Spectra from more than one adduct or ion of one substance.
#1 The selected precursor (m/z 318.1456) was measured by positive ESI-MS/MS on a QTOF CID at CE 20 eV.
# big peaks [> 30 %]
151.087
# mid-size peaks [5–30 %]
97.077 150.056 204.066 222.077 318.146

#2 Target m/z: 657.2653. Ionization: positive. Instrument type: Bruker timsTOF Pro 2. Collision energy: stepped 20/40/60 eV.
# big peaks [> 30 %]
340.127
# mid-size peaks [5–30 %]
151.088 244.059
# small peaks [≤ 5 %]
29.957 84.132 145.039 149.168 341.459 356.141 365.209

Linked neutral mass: 317.1383 from 318.1456 as [M+H]+, 317.1380 from 657.2653 as [2M+Na]+
1. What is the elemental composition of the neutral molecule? C16H19N3O4
2. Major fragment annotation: from the [M+H]+ precursor, 222.077 C11H12NO4+; 204.066 C11H10NO3+; 151.087 C8H11N2O+; 150.056 C8H8NO2+; 97.077 C5H9N2+
3. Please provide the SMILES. COc1ccc(NC(=O)CCn2nc(C)cc2C)c(C(=O)O)c1
